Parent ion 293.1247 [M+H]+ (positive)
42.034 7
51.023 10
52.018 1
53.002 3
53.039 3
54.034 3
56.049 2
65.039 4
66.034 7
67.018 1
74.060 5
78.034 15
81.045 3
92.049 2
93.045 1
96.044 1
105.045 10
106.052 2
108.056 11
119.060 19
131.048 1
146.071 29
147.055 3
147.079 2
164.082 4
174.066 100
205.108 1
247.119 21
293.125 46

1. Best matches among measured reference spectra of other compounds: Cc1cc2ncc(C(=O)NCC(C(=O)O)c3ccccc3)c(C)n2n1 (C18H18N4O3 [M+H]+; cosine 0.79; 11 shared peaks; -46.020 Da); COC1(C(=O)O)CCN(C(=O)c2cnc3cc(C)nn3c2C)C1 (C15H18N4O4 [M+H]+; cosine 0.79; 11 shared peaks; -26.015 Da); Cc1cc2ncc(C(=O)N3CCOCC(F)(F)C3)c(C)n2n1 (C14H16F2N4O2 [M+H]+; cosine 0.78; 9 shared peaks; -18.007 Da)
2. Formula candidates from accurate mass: C13H16N4O4 (+0.9 ppm), C13H24O3S2 (+2.5 ppm), C9H20F3N2O3P (+3.6 ppm), C14H12N8 (-3.7 ppm), C16H15F3N2 (-4.5 ppm); 13 CHNOPSFCl formulas within 5 ppm
3. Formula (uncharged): C13H16N4O4
4. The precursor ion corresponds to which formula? C13H17N4O4+
5. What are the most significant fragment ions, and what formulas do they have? 247.119 C12H15N4O2+, 174.066 C9H8N3O+, 146.071 C8H8N3+
6. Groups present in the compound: carboxylic acid; amide; alcohol; pyrazole; pyrimidine
7. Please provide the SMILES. OC(=O)C(C)(O)CNC(=O)c1cnc2cc(C)nn2c1C
8. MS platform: Orbitrap ID-X, MSn scans merged into one pseudo-MS2
9. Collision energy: NCE 20/30/40/60 merged
